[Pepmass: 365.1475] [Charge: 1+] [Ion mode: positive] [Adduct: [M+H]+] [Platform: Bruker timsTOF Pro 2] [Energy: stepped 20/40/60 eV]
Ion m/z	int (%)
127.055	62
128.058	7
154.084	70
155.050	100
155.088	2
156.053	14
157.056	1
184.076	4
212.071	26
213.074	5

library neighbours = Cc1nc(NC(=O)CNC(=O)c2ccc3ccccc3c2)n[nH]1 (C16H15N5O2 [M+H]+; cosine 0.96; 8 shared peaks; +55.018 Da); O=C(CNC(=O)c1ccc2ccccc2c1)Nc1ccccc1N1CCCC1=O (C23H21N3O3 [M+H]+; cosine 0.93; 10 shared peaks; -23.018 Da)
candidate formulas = C19H19F3N2O2 (+1.0 ppm), C16H21ClN6O2 (-3.4 ppm), C18H21FN2O5 (-8.9 ppm); 93 CHNOPSFCl formulas within 10 ppm
formula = C19H19F3N2O2
fragments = 212.071 C13H10NO2+, 184.076 C12H10NO+, 155.050 C11H7O+, 154.084 C6H11F3N+, 127.055 C10H7+
rdbe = 10
groups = amide, benzene ring, piperidine, trifluoromethyl
smiles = O=C(NCC(=O)N1CCCC(C(F)(F)F)C1)c1ccc2ccccc2c1
